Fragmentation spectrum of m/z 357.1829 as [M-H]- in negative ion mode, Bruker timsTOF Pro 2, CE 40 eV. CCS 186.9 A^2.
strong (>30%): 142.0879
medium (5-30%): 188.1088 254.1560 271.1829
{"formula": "C20H26N2O4", "smiles": "CC(=O)N1CCc2ccccc2C1CC(=O)N1CC(C(=O)O)CC1(C)C"}
